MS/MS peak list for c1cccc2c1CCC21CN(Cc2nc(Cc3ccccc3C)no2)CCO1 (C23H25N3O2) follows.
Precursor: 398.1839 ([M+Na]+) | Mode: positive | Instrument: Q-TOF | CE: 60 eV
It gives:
129.0699 100 C10H9+
128.0624 37 C10H8+
131.0852 27 C10H11+
117.0702 11 C9H9+
202.1224 5 C13H16NO+
91.0546 4 C7H7+
74.0605 3 C3H8NO+
116.0595 2
127.0531 2 C10H7+
CCS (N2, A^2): 182.3
